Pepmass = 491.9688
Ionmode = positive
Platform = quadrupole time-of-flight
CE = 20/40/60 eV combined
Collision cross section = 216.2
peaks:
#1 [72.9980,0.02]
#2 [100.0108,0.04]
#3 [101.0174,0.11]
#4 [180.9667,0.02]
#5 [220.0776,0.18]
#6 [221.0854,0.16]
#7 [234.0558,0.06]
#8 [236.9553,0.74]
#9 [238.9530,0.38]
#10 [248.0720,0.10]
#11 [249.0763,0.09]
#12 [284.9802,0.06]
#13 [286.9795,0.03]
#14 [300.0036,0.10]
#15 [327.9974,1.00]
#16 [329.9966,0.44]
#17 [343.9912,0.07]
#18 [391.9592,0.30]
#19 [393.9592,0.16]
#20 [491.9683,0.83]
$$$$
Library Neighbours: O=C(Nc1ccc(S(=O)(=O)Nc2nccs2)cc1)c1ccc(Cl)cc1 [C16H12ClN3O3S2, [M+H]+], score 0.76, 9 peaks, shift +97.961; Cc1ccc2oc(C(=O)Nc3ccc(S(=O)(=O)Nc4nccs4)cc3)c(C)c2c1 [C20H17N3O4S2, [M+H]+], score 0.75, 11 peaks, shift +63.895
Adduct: [M+H]+
Formula: C19H14BrN3O4S2
Precursor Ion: C19H15BrN3O4S2+
Name: 5-bromo-3-methyl-N-{4-[(1,3-thiazol-2-yl)sulfamoyl]phenyl}-1-benzofuran-2-carboxamide
Smiles: Cc1c(C(=O)Nc2ccc(S(=O)(=O)Nc3nccs3)cc2)oc2ccc(Br)cc12
